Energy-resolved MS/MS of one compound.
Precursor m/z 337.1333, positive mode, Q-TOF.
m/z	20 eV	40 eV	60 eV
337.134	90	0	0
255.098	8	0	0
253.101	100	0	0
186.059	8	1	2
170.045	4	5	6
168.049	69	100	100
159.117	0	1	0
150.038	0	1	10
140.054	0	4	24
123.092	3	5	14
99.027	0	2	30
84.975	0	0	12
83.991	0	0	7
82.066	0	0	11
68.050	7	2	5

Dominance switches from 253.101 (C12H17N2O2S+) to 168.049 (C8H10NOS+) across the collision energy range.
Adduct: [M+H]+
Fragments: 253.101 C12H17N2O2S+; 168.049 C8H10NOS+; 150.038 C8H8NS+; 140.054 C7H10NS+
Formula: C15H20N4O3S
Smiles: c1sc(CC(C)C)nc1C(=O)N1CC(O)CC1c1nc(C)no1
